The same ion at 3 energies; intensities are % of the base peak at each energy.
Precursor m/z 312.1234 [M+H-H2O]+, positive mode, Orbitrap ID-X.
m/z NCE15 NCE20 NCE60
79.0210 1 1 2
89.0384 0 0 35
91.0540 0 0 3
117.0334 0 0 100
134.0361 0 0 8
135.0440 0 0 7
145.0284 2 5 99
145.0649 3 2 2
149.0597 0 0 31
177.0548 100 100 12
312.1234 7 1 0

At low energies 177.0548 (C10H9O3+) dominates the spectrum; 117.0334 (C8H5O+) does so at high energies.
Question: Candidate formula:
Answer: C18H19NO5
Question: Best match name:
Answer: N-Feruloyloctopamine
Question: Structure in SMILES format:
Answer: COc1cc(C=CC(=O)NCC(O)c2ccc(O)cc2)ccc1O
Question: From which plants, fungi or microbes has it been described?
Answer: Solanum melongena, Caroxylon tetrandrum, Solanum tuberosum, Antidesma pentandrum and 1 more
